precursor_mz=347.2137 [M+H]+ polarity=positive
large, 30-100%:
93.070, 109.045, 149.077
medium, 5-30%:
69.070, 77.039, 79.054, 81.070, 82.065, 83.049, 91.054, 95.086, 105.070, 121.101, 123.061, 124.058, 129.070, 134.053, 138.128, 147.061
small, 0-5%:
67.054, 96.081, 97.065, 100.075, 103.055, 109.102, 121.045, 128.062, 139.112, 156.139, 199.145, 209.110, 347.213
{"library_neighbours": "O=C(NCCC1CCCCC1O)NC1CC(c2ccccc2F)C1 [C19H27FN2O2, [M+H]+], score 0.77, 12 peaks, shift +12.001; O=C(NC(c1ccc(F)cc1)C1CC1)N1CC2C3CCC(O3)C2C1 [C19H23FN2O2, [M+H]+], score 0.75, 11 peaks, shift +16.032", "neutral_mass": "346.2057", "candidate_formulas": "C17H28F2N2O3 (-1.1 ppm), C20H27FN2O2 (+2.2 ppm), C15H25F3N6 (-8.2 ppm); 29 CHNOPSFCl formulas within 10 ppm", "formula": "C20H27FN2O2", "precursor_ion": "C20H28FN2O2+", "fragments": "149.077 C10H10F+, 109.045 C7H6F+, 93.070 C7H9+", "diagnostic_ions": "109.045 = fluorobenzyl; 77.039 = phenyl", "smiles": "CC1(C)CC2(CO1)CC(NC(=O)NC1CC(c3cccc(F)c3)C1)C2", "instrument": "Bruker timsTOF Pro 2", "collision_energy": "40 eV", "ccs": "198.8"}
